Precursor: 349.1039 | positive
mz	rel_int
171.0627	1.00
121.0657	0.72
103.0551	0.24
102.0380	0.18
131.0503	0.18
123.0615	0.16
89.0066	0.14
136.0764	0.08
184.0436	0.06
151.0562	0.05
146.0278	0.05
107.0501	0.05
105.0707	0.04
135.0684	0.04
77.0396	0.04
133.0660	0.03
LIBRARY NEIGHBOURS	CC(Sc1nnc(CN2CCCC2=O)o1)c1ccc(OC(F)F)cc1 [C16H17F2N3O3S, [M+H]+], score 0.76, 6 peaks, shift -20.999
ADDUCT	[M+H]+
NEUTRAL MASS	348.0955
FORMULA	C14H18F2N2O4S
NAME	N-{2-[4-(difluoromethoxy)phenyl]ethyl}-2-methyl-1,1-dioxo-1lambda6,2-thiazolidine-5-carboxamide
SMILES	CN1CCC(C(=O)NCCc2ccc(OC(F)F)cc2)S1(=O)=O
INSTRUMENT	Bruker timsTOF Pro 2
COLLISION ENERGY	40 eV
CCS	171.7
